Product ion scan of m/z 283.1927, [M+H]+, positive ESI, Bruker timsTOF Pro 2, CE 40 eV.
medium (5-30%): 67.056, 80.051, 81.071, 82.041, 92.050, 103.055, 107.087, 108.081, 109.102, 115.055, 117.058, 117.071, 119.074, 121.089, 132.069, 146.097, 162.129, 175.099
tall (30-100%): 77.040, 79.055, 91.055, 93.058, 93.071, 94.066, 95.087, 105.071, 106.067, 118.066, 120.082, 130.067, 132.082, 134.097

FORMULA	C17H22N4
SMILES	c1ccc(-n2cc(CNC3CCC4(CC3)CC4)nn2)cc1
